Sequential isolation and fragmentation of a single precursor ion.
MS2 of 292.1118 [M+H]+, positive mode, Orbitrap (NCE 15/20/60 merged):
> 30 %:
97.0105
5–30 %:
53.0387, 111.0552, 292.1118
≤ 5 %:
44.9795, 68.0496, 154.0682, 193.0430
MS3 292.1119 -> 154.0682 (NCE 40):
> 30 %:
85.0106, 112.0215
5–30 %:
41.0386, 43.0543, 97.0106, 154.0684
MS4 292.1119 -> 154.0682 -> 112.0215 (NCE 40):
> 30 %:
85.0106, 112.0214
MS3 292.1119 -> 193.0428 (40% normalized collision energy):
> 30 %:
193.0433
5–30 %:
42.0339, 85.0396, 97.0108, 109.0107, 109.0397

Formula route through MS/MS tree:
C14H18N3O2S+ -(C6H6N2O2)-> C8H12NS+ -(C3H6)-> C5H6NS+
From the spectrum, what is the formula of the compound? C14H17N3O2S. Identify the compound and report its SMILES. COc1nccc(C(=O)N(Cc2cccs2)C(C)C)n1.
